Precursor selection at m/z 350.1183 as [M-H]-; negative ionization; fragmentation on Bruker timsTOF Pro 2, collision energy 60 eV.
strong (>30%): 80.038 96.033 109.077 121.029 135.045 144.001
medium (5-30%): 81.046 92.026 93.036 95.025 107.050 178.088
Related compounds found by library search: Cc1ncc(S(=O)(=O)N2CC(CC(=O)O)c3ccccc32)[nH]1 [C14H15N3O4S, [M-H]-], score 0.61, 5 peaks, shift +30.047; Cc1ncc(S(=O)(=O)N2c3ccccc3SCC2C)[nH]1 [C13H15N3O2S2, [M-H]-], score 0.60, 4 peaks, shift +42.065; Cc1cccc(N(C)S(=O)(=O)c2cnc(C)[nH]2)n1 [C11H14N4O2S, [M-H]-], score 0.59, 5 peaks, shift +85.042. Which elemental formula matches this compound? C16H21N3O4S. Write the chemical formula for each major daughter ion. 135.045 C8H7O2-, 121.029 C7H5O2-, 109.077 C6H9N2-. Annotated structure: CCn1cc(S(=O)(=O)N2CCOC(c3cccc(O)c3)C2)nc1C.
